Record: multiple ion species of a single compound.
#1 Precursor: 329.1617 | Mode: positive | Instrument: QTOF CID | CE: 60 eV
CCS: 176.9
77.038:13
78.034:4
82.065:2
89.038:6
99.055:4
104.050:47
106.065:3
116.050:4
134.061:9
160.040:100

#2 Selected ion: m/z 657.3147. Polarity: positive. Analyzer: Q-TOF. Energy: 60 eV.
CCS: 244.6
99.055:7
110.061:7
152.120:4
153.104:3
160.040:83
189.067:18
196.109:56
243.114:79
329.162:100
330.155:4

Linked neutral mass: 328.1544 from 329.1617 as [M+H]+, 328.1537 from 657.3147 as [2M+H]+
formula	C17H20N4O3
fragments	from the [M+H]+ precursor, 160.040 C9H6NO2+, 134.061 C8H8NO+, 104.050 C7H6N+, 99.055 C4H7N2O+, 77.038 C6H5+
smiles	Cc1ccc2oc(C(=O)N3CCCC(N4CCNC4=O)C3)cc2n1
